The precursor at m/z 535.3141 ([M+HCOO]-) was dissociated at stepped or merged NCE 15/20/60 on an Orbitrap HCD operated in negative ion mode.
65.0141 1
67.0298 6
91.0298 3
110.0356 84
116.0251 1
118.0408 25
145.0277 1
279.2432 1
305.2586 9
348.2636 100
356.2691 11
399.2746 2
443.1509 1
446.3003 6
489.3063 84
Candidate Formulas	C17H44FN8O5P (+0.5 ppm), C26H42N4O5 (+0.8 ppm), C24H44F2N4O2S (+1.2 ppm), C21H43ClN8O3 (+2.5 ppm), C17H41F3N10OS (+4.4 ppm); 44 CHNOPSFCl formulas within 5 ppm
Formula	C26H42N4O5
Fragments	489.3063 C26H41N4O5-; 446.3003 C25H40N3O4-; 356.2691 C22H34N3O-; 348.2636 C20H34N3O2-; 118.0408 C6H4N3-; 110.0356 C4H4N3O-; 91.0298 C5H3N2-; 67.0298 C3H3N2-
Class	Nucleosides, nucleotides, and analogues > Pyrimidine nucleosides > Pyrimidine 2-deoxyribonucleosides
Groups	amide; alcohol; nitrile; pyrimidine; long alkyl chain
Smiles	CCCCCCCCCCCCCCCC(=O)Nc1ccn(C2OC(CO)C(O)C2C#N)c(=O)n1
Name	Sapacitabine
